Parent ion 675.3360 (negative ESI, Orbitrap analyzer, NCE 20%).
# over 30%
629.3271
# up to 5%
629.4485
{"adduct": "[M+HCOO]-", "formula": "C32H47FN6O4S", "precursor_ion": "C33H48FN6O6S-", "rdbe": "12", "smiles": "CC(C)N(C(=O)c1cc(F)ccc1Oc1cncnc1N1CC2(CCN(CC3CCC(NS(C)(=O)=O)CC3)CC2)C1)C(C)C"}
